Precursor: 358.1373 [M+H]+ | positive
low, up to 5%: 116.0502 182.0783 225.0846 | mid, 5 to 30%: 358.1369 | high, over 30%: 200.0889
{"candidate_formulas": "C19H17F2N3O2 (+3.2 ppm), C11H22ClF2N7S (-3.9 ppm), C14H23F3NO4P (-4.6 ppm); 76 CHNOPSFCl formulas within 10 ppm", "formula": "C19H17F2N3O2", "smiles": "N#Cc1ccc(CNC(=O)N2CCOC(c3ccc(F)c(F)c3)C2)cc1", "name": "N-[(4-cyanophenyl)methyl]-2-(3,4-difluorophenyl)morpholine-4-carboxamide", "instrument": "Bruker timsTOF Pro 2", "collision_energy": "20 eV", "ccs": "190.9"}
